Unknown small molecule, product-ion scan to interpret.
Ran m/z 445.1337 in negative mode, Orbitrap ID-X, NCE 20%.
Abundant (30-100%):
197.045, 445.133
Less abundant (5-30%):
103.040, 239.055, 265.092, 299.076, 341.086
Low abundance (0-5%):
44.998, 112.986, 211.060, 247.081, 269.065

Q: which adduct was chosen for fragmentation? [M-H]-. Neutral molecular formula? C19H26O12. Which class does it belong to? Tannins / Hydrolyzable tannins. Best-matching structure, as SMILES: COc1cc(C(=O)OCC2OC(OC(C)(C)C(=O)O)C(O)C(O)C2O)cc(OC)c1O.
